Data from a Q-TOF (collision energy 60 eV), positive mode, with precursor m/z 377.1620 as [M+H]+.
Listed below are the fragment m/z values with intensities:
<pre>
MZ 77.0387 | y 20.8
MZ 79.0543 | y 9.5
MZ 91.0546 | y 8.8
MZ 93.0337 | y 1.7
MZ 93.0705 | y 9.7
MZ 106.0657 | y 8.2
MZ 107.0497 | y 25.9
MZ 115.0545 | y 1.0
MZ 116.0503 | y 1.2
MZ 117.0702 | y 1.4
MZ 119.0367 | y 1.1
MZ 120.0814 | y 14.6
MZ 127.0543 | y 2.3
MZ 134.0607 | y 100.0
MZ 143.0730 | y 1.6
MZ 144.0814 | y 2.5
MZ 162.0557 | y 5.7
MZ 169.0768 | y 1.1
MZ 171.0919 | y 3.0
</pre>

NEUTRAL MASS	376.1535
PRECURSOR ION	C21H21N4O3+
FRAGMENTS	134.0607 C8H8NO+; 120.0814 C8H10N+; 107.0497 C7H7O+; 93.0705 C7H9+; 77.0387 C6H5+
DIAGNOSTIC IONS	91.0546 = benzyl/tropylium, 77.0387 = phenyl
FORMULA	C21H20N4O3
RDBE	14
SMILES	n1(Cc2ccccc2CNC(=O)CN2C(=O)COc3ccccc32)cccn1
